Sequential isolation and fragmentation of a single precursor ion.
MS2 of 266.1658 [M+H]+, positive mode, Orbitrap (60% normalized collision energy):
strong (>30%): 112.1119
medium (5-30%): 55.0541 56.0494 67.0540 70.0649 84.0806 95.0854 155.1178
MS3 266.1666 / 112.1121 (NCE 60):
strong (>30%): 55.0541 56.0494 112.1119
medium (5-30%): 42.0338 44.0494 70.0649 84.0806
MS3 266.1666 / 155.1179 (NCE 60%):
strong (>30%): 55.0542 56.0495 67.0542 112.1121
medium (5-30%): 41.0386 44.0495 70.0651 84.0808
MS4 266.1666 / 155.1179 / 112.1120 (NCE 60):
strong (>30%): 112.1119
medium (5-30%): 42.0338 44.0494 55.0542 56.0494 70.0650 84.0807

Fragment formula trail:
C14H21FN3O+, minus C7H7FN2O gives C7H14N+
C14H21FN3O+, minus C6H6FN gives C8H15N2O+, minus CHNO gives C7H14N+
1. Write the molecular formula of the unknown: C14H20FN3O
2. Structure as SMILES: NCCC1CCN(C(=O)Nc2cccc(F)c2)CC1
